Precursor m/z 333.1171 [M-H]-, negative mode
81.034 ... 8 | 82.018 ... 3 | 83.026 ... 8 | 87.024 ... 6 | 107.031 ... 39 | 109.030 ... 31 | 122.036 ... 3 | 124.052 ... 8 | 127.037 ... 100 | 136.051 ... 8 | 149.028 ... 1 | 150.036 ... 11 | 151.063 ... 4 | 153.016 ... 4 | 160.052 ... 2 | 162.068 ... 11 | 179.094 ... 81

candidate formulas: C16H16F2N4O2 (+0.7 ppm), C9H23ClN4O7 (-3.4 ppm), C10H18F4N4O4 (-6.1 ppm); 67 CHNOPSFCl formulas within 10 ppm
formula: C16H16F2N4O2
fragments: 179.094 C8H11N4O-; 162.068 C8H8N3O-; 150.036 C8H5FNO-; 127.037 C7H5F2-; 107.031 C7H4F-
rdbe: 10
smiles: O=C(Cc1cccc(F)c1F)NC1CCN(c2ncc[nH]c2=O)C1
name: 2-(2,3-difluorophenyl)-N-[1-(3-oxo-3,4-dihydropyrazin-2-yl)pyrrolidin-3-yl]acetamide
instrument: Bruker timsTOF Pro 2
collision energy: 60 eV
ccs: 171.5
